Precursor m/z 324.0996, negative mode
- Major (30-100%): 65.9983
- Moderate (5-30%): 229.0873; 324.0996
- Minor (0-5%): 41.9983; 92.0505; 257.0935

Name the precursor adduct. [M-H]-. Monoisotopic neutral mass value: 325.1063. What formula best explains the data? C17H15N3O4. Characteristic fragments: 41.9983 = cyanate. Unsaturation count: 12. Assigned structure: CCOC(=O)c1ccc(-c2ccc(C=NNC(=O)CC#N)o2)cc1. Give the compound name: ethyl 4-(5-{(E)-[2-(cyanoacetyl)hydrazinylidene]methyl}furan-2-yl)benzoate. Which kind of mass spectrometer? Orbitrap ID-X. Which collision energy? NCE 20.
